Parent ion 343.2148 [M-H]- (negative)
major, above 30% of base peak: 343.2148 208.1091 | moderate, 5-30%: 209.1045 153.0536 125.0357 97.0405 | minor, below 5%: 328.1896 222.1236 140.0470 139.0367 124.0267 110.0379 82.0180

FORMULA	C19H28N4O2
FRAGMENTS	209.1045 C9H13N4O2-; 208.1091 C10H14N3O2-; 153.0536 C6H7N3O2-; 125.0357 C5H5N2O2-; 97.0405 C4H5N2O-
SMILES	CCC(CC)(CNC(=O)c1cc(O)n(C)n1)NC(C)c1ccccc1
INSTRUMENT	Bruker timsTOF Pro 2
COLLISION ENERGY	40 eV
CCS	194.2
